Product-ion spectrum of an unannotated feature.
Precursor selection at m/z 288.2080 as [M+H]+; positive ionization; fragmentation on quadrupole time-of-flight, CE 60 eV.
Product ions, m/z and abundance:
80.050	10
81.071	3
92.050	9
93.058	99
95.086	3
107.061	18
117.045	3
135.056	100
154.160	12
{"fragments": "135.056 C7H7N2O+; 107.061 C6H7N2+; 93.058 C6H7N+", "formula": "C17H25N3O", "groups": "urea; pyridine; piperidine", "smiles": "O=C(NCc1ccncc1)N1CCC2(CCCCC2)CC1"}
